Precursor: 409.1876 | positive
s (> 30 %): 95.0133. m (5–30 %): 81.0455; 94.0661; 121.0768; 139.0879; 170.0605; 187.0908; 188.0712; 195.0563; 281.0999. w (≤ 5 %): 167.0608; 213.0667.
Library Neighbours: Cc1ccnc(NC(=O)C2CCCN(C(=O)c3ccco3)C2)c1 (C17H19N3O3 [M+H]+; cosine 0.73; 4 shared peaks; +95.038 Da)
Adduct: [M+H]+
Formula: C22H24N4O4
Rdbe: 13
Groups: amide, benzene ring, furan, pyrazole
Smiles: CC(C)n1cc(C2OCCC2C(=O)Nc2cccc(NC(=O)c3ccoc3)c2)cn1
Instrument: Bruker timsTOF Pro 2
Collision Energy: 60 eV
Ccs: 195.0
